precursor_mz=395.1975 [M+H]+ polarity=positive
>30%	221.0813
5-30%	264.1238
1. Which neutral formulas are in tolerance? C13H27FN8O3S (-2.2 ppm), C23H26N2O4 (+2.5 ppm), C14H31N6O3PS (-3.5 ppm), C15H31ClN6O2S (-3.9 ppm), C11H26F4N8OS (+4.0 ppm); 43 CHNOPSFCl formulas within 5 ppm
2. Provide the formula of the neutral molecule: C23H26N2O4
3. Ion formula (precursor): C23H27N2O4+
4. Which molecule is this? TG4-155
5. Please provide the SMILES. COc1cc(C=CC(=O)NCCn2c(C)cc3ccccc32)cc(OC)c1OC
6. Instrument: Orbitrap ID-X
7. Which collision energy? NCE 20%
